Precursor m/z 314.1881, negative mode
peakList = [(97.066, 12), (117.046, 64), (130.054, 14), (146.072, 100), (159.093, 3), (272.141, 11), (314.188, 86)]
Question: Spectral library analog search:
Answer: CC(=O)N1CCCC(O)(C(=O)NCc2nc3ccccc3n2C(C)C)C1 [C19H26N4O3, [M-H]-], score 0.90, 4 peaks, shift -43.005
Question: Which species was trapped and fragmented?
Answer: [M-H]-
Question: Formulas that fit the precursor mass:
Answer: C18H25N3O2 (+2.2 ppm), C8H26FN9OS (-3.6 ppm), C12H27F2N3O4 (-5.0 ppm), C15H29N3O2S (-8.5 ppm); 18 CHNOPSFCl formulas within 10 ppm
Question: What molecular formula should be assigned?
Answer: C18H25N3O2
Question: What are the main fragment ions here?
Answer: 272.141 C15H18N3O2-; 146.072 C8H8N3-; 130.054 C8H6N2-; 117.046 C7H5N2-; 97.066 C6H9O-
Question: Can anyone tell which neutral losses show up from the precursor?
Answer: C3H6 (propene) to 272.141
Question: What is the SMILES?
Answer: CC(C)n1c(CNC(=O)C(C)(O)C2CCC2)nc2ccccc21
Question: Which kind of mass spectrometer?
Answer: Bruker timsTOF Pro 2
Question: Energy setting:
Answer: stepped 20/40/60 eV
Question: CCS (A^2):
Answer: 179.2
